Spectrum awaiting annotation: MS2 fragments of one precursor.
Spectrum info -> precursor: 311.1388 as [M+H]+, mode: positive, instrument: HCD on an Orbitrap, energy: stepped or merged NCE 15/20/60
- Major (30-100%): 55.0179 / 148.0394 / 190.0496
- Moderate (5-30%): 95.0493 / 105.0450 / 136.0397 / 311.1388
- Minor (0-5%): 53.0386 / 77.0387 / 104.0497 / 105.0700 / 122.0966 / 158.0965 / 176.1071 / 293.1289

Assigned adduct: [M+H]+. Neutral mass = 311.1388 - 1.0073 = 310.1315 Da.
Neutral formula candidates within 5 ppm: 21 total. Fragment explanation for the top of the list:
C18H18N2O3 -0.7 ppm, 100%
C13H19ClN6O +2.1 ppm, 100%
C12H19N6O2P +2.6 ppm, 100%
C15H19FN2O4 -4.4 ppm, 100%
Coverage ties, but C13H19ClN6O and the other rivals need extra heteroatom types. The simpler C18H18N2O3 is right (-0.7 ppm; RDBE 11).
Identify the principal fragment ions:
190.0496 C10H8NO3+, loss of C8H11N
148.0394 C8H6NO2+, loss of C10H13NO
136.0397 C7H6NO2+, loss of C11H13NO
122.0966 C8H12N+, loss of C10H7NO3
104.0497 C7H6N+, loss of C11H13NO3
55.0179 C3H3O+, loss of C15H16N2O2
Confirmed: Cc1cc(C)cc(NC(=O)CCn2c(=O)oc3ccccc32)c1 (C18H18N2O3).
